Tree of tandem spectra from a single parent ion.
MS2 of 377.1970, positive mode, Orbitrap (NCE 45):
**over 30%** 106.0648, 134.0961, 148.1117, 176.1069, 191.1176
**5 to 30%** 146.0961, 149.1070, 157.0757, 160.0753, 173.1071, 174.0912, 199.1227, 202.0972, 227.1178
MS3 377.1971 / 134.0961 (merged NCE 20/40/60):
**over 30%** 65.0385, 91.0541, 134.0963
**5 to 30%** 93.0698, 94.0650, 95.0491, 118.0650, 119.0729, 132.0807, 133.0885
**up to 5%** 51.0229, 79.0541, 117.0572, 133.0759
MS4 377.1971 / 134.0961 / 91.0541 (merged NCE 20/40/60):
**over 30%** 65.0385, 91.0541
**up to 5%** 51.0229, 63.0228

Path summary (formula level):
C22H25N4O2+, minus C13H13N3O2 gives C9H12N+, minus C2H5N gives C7H7+
Which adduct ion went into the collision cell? [M+H]+
Assigned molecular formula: C22H24N4O2
Can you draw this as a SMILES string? C(Cc1cccc(N(C)C)c1)c1nc(C2CC(=O)N(c3ccccc3)C2)no1
